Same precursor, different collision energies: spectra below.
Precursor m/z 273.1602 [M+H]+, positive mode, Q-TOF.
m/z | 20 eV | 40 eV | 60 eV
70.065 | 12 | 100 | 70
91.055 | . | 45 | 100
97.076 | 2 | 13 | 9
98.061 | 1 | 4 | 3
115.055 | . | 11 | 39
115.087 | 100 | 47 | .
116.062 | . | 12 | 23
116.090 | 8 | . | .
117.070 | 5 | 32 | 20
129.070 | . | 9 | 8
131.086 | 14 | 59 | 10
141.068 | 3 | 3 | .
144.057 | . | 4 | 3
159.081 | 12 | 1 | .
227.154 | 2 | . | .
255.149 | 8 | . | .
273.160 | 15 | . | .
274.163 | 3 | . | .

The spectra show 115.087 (C5H11N2O+) as the strongest signal at low energy, with 91.055 (C7H7+) taking its place at high energy.
Which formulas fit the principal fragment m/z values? 159.081 C11H11O+; 131.086 C10H11+; 117.070 C9H9+; 116.062 C9H8+; 115.087 C5H11N2O+; 115.055 C9H7+; 97.076 C5H9N2+; 91.055 C7H7+. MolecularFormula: C16H20N2O2. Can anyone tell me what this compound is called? N-(2-oxopiperidin-3-yl)-2-[(1S,2R)-2-phenylcyclopropyl]acetamide. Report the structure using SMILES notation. O=C(CC1CC1c1ccccc1)NC1CCCNC1=O.
